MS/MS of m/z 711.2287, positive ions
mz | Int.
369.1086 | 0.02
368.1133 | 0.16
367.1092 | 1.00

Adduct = [2M+Na]+
Formula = C18H20N2O3S
Instrument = Bruker timsTOF Pro 2
Collision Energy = 20/40/60 eV combined
Ccs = 257.1
